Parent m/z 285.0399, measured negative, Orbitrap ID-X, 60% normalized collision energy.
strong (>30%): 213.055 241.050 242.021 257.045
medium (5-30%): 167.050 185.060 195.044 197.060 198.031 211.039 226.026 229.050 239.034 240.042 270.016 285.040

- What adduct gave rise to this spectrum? [M-H]-
- State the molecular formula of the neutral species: C15H10O6
- What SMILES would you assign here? c1cc2c(c(O)c1O)C(=O)c1cc(O)c(C)c(O)c1C2=O
- State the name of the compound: 3-hydroxymorindone
- Best-documented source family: Rubiaceae
